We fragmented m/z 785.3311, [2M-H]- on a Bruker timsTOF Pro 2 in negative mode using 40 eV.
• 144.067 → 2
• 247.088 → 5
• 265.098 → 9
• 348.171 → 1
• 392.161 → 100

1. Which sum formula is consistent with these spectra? C22H23N3O4
2. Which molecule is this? 2-{4-[3-(1-phenyl-1H-1,3-benzodiazol-2-yl)propanoyl]morpholin-2-yl}acetic acid
3. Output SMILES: O=C(O)CC1CN(C(=O)CCc2nc3ccccc3n2-c2ccccc2)CCO1
